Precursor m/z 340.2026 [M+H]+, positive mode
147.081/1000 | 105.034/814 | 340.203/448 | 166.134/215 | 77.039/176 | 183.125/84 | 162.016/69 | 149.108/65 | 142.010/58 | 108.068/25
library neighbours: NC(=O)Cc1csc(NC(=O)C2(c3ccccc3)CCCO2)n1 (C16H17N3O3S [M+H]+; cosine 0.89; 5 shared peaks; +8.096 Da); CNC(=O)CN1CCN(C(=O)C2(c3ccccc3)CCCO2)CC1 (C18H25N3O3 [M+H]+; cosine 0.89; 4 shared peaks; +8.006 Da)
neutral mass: 339.1947
candidate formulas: C15H28F3N3S (-0.8 ppm), C20H25N3O2 (+1.9 ppm), C18H30NO3P (-3.0 ppm), C10H26FN9OS (-3.5 ppm), C14H27F2N3O4 (-4.8 ppm); 29 CHNOPSFCl formulas within 10 ppm
formula: C20H25N3O2
smiles: O=C(N1CCC(Cc2ncc[nH]2)CC1)C1(c2ccccc2)CCCO1
instrument: Bruker timsTOF Pro 2
collision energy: stepped 20/40/60 eV
ccs: 177.2
